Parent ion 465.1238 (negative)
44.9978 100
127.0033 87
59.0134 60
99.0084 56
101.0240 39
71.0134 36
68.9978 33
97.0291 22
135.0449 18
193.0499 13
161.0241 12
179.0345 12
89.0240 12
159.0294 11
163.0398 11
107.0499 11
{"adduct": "[M+HCOO]-", "formula": "C17H24O12", "diagnostic_ions": "59.0134 = acetate or sugar cross-ring ion", "class": "Organooxygen compounds / Carbohydrates and carbohydrate conjugates", "name": "Sesamoside", "smiles": "COC(=O)C1=COC(OC2OC(CO)C(O)C(O)C2O)C2C3(C)OC3C(O)C12O", "main_family": "Lamiaceae", "instrument": "Orbitrap ID-X", "collision_energy": "NCE 60"}
